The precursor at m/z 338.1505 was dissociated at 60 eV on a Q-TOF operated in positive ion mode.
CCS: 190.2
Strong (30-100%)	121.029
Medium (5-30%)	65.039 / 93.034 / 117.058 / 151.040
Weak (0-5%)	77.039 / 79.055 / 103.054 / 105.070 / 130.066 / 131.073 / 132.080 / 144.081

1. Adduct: [M+H]+
2. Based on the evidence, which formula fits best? C19H19N3O3
3. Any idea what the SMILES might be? Cc1ccc(-n2cc(NC(=O)c3occ4c3CCOC4)cn2)c(C)c1
